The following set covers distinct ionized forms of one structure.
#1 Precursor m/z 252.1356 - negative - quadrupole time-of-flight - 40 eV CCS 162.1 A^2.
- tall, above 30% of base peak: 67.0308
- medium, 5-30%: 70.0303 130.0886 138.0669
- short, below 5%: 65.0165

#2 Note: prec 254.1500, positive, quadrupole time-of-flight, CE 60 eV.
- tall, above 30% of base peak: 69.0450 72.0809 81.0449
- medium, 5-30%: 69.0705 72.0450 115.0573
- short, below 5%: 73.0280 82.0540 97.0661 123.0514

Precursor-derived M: 253.1429 from 252.1356 as [M-H]-, 253.1427 from 254.1500 as [M+H]+.
Q: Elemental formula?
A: C12H19N3O3
Q: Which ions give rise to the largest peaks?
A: from the [M+H]+ precursor, 81.0449 C4H5N2+; 72.0809 C4H10N+; 72.0450 C3H6NO+; 69.0705 C5H9+; 69.0450 C3H5N2+
Q: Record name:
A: (3R)-3-[3-(1H-pyrazol-1-yl)propanamido]hexanoic acid
Q: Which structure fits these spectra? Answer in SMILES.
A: CCCC(CC(=O)O)NC(=O)CCn1cccn1
